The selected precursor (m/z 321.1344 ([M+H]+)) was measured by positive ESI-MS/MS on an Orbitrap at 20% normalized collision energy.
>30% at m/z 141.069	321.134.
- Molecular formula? C18H16N4O2
- Which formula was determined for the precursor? C18H17N4O2+
- Peak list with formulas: 141.069 C11H9+
- Sum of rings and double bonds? 13
- Tentative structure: O=c1c2cnn(CCO)c2ncn1Cc1cccc2ccccc12
